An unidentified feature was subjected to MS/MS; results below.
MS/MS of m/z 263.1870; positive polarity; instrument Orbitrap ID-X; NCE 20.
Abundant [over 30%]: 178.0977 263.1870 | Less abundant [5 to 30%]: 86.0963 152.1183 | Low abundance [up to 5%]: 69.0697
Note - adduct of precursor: [M+H]+. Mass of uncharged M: 262.1794. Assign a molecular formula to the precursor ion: C14H23N4O+. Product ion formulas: 178.0977 C9H12N3O+, 152.1183 C8H14N3+, 86.0963 C5H12N+. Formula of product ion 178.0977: C9H12N3O+. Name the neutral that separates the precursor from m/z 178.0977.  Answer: C5H11N. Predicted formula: C14H22N4O. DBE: 6. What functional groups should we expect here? urea, pyrimidine. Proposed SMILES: CC1CC(NC(=O)Nc2cnc(C(C)(C)C)nc2)C1. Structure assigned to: 1-(2-tert-butylpyrimidin-5-yl)-3-(3-methylcyclobutyl)urea.
